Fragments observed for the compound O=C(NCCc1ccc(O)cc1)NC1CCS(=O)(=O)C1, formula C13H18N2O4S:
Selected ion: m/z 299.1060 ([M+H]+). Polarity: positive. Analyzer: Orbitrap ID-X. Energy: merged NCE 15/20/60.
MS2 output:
small peaks | 93.0694 [C7H9+] 103.0538 [C8H7+] 91.0538 [C7H7+] 119.0157 [C4H7O2S+] 95.0487 [C6H7O+] 91.0208 [C3H7OS+]
mid-size peaks | 164.0706 [C9H10NO2+] 55.0540 [C4H7+] 121.0645 [C8H9O+] 56.0492 [C3H6N+]
big peaks | 136.0426 [C4H10NO2S+]
